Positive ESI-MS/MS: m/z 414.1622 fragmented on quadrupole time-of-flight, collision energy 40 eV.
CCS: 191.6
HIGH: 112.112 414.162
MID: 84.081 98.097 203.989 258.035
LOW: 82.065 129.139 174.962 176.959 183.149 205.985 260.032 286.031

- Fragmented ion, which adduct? [M+H]+
- For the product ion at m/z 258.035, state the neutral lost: C8H16N2O
- What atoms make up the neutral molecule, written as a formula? C19H28ClN3O3S
- rdbe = 7
- Putative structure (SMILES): CCN1CCCC1CNC(=O)C1CCN(S(=O)(=O)c2ccc(Cl)cc2)CC1
